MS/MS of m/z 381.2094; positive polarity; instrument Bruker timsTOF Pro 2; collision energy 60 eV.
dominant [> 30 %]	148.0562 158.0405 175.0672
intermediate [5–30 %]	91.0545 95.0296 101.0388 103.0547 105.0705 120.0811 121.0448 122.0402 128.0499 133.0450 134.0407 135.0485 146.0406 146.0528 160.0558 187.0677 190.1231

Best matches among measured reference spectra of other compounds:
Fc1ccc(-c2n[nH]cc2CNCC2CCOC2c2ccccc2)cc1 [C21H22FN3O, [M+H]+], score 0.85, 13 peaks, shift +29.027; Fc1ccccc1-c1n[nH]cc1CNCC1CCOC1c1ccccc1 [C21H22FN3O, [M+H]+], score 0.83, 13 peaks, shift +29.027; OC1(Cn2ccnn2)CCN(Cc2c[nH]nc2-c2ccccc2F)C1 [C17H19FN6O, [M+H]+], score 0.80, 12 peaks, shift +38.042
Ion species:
[M+H]+
Formulas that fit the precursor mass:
C10H28F3N8O2P (-1.0 ppm), C14H27ClF2N8 (+1.6 ppm), C22H25FN4O (+2.3 ppm), C22H33FS2 (+3.6 ppm), C14H26F2N6O4 (+9.9 ppm); 58 CHNOPSFCl formulas within 10 ppm
Deduce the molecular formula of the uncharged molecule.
C22H25FN4O
Report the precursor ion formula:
C22H26FN4O+
Can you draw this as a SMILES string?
Fc1ccc(-c2n[nH]cc2CNCC(c2ccccc2)N2CCOCC2)cc1
